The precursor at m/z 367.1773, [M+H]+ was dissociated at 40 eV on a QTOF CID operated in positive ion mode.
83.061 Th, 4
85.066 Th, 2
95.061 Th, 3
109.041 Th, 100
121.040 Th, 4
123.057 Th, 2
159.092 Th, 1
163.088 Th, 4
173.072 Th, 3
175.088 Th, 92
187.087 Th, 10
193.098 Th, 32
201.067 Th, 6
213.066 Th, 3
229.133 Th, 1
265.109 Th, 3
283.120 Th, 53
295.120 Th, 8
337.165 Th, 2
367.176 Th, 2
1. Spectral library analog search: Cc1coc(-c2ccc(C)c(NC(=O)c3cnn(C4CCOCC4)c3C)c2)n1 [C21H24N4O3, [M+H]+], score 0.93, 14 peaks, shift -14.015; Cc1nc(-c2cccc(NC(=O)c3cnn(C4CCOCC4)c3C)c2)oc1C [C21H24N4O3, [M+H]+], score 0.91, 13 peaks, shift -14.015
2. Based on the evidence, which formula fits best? C20H22N4O3
3. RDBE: 12
4. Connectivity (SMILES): Cc1ccc(NC(=O)c2cnn(C3CCOCC3)c2C)cc1-c1ncco1
